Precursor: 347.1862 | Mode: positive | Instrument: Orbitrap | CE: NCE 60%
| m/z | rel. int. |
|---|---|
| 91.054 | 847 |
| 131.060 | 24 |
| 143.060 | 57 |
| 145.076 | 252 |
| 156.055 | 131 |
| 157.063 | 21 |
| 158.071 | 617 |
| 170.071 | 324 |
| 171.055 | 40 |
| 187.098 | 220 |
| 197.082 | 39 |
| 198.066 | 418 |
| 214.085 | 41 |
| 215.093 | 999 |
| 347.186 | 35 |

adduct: [M+H]+
neutral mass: 346.1794
formula: C21H22N4O
rdbe: 13
groups: benzene ring, imidazole
smiles: CC(CCc1ccccc1)N1CC(O)=C(c2nc3ccccc3[nH]2)C1=N
